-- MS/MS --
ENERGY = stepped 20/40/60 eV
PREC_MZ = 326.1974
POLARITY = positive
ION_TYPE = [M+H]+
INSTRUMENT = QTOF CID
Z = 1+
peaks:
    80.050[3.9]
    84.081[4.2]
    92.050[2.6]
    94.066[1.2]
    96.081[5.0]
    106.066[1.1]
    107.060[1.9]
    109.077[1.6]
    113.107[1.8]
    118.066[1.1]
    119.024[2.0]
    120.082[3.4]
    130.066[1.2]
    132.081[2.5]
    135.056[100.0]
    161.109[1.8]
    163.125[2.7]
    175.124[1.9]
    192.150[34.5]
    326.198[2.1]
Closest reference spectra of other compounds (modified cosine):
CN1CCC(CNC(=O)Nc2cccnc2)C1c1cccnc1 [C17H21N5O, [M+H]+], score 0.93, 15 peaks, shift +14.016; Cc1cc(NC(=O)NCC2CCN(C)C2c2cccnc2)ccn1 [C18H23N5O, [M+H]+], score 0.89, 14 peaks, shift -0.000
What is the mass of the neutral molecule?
325.1903
Provide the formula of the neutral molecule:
C18H23N5O
What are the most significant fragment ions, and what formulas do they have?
192.150 C11H18N3+, 135.056 C7H7N2O+, 120.082 C8H10N+, 96.081 C6H10N+, 84.081 C5H10N+, 80.050 C5H6N+
Groups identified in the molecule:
tertiary amine; urea; pyridine; pyrrolidine
Best-matching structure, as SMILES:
Cc1ccc(NC(=O)NCC2CCN(C)C2c2cccnc2)cn1
Assigned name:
3-{[(2R,3S)-1-methyl-2-(pyridin-3-yl)pyrrolidin-3-yl]methyl}-1-(6-methylpyridin-3-yl)urea
